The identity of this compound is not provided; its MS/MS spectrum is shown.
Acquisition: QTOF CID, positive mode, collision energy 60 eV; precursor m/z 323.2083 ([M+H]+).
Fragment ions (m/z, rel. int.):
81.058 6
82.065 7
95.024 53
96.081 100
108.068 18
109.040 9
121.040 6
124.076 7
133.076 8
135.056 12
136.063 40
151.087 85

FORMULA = C16H26N4O3
GROUPS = amide; alcohol; piperidine; pyrazole
SMILES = CNC(=O)CC1(O)CCCN(C(=O)c2c[nH]nc2C(C)(C)C)C1
